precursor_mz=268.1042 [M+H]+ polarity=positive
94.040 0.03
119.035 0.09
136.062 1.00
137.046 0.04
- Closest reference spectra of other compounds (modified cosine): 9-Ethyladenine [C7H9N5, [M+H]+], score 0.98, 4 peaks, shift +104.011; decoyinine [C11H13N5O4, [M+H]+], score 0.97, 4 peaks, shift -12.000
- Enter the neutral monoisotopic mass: 267.0968
- Write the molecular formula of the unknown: C10H13N5O4
- Main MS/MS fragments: 136.062 C5H6N5+, 119.035 C5H3N4+
- Identify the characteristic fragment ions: 136.062 = protonated adenine
- What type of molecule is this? Purine nucleosides
- Biosynthetic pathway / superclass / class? Carbohydrates / Nucleosides
- Structure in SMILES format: Nc1ncnc2c1ncn2C1OC(CO)C(O)C1O
- Organisms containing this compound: Crocus sativus, Ophiocordyceps sinensis, Panax ginseng, Isatis tinctoria and others
- Instrument: Orbitrap ID-X
- CE: NCE 60%
